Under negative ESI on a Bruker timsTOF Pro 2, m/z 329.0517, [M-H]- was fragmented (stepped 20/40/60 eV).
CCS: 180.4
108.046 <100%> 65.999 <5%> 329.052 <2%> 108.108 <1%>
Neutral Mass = 330.0587
Formula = C15H11FN4O2S
Fragments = 65.999 C3NO-
Groups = amide; benzene ring; aryl fluoride
Smiles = O=C(Nc1nc(-c2ccc(F)cc2)ns1)c1cc(C2CC2)on1
Name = 5-cyclopropyl-N-[3-(4-fluorophenyl)-1,2,4-thiadiazol-5-yl]-1,2-oxazole-3-carboxamide
